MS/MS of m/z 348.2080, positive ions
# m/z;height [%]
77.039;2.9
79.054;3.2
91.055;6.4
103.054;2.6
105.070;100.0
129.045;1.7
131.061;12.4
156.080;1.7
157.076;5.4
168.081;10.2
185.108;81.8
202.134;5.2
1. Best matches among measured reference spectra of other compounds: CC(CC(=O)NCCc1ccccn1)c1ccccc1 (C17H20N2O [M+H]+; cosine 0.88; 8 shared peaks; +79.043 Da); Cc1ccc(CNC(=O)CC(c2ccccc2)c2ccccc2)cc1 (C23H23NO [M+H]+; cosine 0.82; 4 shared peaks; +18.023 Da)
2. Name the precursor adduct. [M+H]+
3. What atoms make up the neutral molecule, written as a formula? C22H25N3O
4. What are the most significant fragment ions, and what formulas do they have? 202.134 C12H16N3+; 185.108 C12H13N2+; 168.081 C12H10N+; 157.076 C10H9N2+; 131.061 C8H7N2+; 105.070 C8H9+; 91.055 C7H7+; 79.054 C6H7+
5. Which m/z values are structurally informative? 91.055 = benzyl/tropylium; 77.039 = phenyl
6. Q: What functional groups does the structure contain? amide; aniline nitrogen; nitrile; benzene ring; piperidine
7. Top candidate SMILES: CC(CC(=O)NC1CCN(c2ccccc2C#N)CC1)c1ccccc1
8. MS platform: Bruker timsTOF Pro 2
9. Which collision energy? 40 eV
10. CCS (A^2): 182.5
